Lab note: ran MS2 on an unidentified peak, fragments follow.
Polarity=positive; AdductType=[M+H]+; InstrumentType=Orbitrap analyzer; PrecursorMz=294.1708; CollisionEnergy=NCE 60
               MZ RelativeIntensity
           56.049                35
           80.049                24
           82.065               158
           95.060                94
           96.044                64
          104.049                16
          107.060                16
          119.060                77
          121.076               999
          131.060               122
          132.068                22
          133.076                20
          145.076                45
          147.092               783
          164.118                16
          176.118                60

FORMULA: C17H19N5
SMILES: c1ccc(N2CCN(Cc3nc4ccccc4[nH]3)CC2)nc1
